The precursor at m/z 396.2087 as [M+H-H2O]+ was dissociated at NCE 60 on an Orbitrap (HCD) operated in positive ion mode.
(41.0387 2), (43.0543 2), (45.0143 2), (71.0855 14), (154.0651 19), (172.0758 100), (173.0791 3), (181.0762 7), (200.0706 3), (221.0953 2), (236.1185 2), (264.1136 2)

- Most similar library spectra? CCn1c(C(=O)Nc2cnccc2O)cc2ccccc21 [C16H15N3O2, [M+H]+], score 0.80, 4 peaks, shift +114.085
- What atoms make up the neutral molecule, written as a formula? C21H28BN3O5
- Key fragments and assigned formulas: 181.0762 C12H9N2+, 154.0651 C11H8N+, 71.0855 C5H11+
- Likely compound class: Organic acids and derivatives > Carboxylic acids and derivatives > Amino acids, peptides, and analogues
- Name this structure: Delanzomib
- Elucidated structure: CC(C)CC(NC(=O)C(NC(=O)c1cccc(-c2ccccc2)n1)C(C)O)B(O)O
